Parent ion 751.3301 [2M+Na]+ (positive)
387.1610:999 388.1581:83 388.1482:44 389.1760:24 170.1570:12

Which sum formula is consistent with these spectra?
C21H21FN4O
Structure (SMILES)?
C1(C)CC(c2ccc(F)cc2)CN1C(=O)c1ccccc1Cn1cncn1
Instrument:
Bruker timsTOF Pro 2
CE:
60 eV
CCS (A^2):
283.2
